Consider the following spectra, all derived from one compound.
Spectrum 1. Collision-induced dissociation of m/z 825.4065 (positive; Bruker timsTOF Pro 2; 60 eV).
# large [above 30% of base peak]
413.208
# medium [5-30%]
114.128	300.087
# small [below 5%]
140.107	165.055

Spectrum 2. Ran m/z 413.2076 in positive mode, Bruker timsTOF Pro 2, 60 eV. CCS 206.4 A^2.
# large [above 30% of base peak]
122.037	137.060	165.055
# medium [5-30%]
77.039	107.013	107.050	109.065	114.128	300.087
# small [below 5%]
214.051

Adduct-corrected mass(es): 412.1996 from 825.4065 as [2M+H]+, 412.2003 from 413.2076 as [M+H]+.
FORMULA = C23H28N2O5
FRAGMENTS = from the [M+H]+ precursor, 165.055 C9H9O3+, 137.060 C8H9O2+, 122.037 C7H6O2+, 114.128 C7H16N+, 107.050 C7H7O+
SMILES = COc1cc(OC)cc(C(=O)Nc2ccc(O)c(C(=O)N3CCCC(CC)C3)c2)c1
